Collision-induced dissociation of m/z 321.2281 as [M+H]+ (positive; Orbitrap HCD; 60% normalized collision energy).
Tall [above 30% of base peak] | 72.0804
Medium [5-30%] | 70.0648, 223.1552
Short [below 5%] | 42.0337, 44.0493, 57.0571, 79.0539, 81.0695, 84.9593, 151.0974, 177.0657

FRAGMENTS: 223.1552 C11H19N4O+; 81.0695 C6H9+; 72.0804 C4H10N+; 70.0648 C4H8N+; 44.0493 C2H6N+
FORMULA: C17H28N4O2
GROUPS: tertiary amine, urea, pyridine, pyrrolidine
SMILES: CN(C)CCOc1cc(CNC(=O)N2CCCC2(C)C)ccn1
